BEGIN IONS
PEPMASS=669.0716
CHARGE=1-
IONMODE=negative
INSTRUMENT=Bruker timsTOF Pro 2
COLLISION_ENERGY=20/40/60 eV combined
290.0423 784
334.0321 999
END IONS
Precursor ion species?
[2M-H]-
Which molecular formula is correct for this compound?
C13H15ClFNO4S
Formula, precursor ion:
C26H29Cl2F2N2O8S2-
SMILES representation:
C1CCC(C)(C(=O)O)CN1S(=O)(=O)c1cc(F)ccc1Cl
